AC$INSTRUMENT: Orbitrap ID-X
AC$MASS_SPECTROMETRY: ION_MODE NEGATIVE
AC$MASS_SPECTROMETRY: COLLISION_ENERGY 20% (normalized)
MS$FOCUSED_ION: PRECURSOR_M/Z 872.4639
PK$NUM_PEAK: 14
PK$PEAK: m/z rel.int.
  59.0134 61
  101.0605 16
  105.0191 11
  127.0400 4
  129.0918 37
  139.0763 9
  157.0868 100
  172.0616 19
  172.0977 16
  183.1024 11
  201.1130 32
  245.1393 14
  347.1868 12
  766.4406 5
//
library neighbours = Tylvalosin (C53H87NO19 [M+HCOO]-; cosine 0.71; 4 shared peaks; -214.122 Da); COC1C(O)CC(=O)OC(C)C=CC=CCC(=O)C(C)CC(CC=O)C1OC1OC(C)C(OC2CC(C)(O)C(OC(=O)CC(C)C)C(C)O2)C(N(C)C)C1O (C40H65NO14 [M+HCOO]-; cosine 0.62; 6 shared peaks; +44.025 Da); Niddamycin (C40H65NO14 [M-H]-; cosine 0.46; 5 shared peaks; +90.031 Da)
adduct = [M+HCOO]-
neutral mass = 827.4667
formula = C42H69NO15
precursor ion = C43H70NO17-
class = Carbohydrates and carbohydrate conjugates
smiles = C1C(=O)OC(C)CC=CC=CC(O)C(C)CC(CC=O)C(OC2OC(C)C(OC3CC(C)(O)C(OC(=O)CC(C)C)C(C)O3)C(N(C)C)C2O)C(OC)C1OC(C)=O
name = josamycin
